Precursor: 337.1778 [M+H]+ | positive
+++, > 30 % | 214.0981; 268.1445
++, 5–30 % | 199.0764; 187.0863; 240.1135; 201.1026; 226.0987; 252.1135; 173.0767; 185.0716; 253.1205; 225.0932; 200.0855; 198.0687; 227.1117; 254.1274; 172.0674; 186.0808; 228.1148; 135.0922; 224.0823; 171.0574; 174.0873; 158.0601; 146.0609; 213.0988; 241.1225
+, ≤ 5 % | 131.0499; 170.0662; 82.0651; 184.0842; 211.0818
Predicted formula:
C18H20N6O
Fragment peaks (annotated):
268.1445 C16H18N3O+, 240.1135 C14H14N3O+, 226.0987 C13H12N3O+, 214.0981 C12H12N3O+, 187.0863 C11H11N2O+
Notes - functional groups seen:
methoxy; benzene ring; piperidine
Which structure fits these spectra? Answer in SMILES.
COc1ccccc1-c1ccc(N2CCC(n3ccnn3)CC2)nn1
Instrument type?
Bruker timsTOF Pro 2
CE:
40 eV
CCS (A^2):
179.8
